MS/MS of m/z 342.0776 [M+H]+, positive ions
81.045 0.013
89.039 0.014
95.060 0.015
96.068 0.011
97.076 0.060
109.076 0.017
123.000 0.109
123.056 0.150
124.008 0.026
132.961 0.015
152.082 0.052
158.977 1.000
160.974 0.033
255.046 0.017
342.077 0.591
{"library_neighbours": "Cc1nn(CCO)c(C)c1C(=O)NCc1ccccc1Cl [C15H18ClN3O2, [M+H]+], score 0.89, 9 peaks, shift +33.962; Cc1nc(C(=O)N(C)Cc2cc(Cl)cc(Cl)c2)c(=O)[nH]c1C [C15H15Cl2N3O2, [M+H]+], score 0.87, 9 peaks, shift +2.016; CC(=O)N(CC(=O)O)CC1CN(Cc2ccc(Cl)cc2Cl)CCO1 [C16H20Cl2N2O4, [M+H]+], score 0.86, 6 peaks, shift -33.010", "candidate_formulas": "C14H8F5N5 (+1.0 ppm), C15H17Cl2N3O2 (+1.6 ppm), C16H12ClN5O2 (+7.0 ppm), C13H18F3NO2S2 (-8.2 ppm), C9H19F3NO5PS (+8.7 ppm); 98 CHNOPSFCl formulas within 10 ppm", "formula": "C15H17Cl2N3O2", "precursor_ion": "C15H18Cl2N3O2+", "fragments": "158.977 C7H5Cl2+, 123.056 C6H7N2O+, 123.000 C7H4Cl+", "smiles": "n1c(C)cc(C(=O)N(CCO)Cc2ccc(Cl)c(Cl)c2)n1C", "instrument": "Bruker timsTOF Pro 2", "collision_energy": "20/40/60 eV combined", "ccs": "179.5"}
